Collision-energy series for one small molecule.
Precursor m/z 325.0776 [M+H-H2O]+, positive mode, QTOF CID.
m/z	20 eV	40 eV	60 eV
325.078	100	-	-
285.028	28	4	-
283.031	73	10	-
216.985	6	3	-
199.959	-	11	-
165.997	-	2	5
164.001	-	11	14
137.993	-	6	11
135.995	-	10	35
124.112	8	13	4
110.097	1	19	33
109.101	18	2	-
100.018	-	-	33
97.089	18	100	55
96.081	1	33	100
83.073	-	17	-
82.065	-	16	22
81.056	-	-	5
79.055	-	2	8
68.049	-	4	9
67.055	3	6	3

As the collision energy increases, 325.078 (C15H18ClN2O2S+) gives way to 96.081 (C6H10N+) as the dominant ion.
Predicted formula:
C15H19ClN2O3S
2D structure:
Clc1ccc(C#N)c(S(=O)(=O)N2CCCCC2C(O)CC)c1
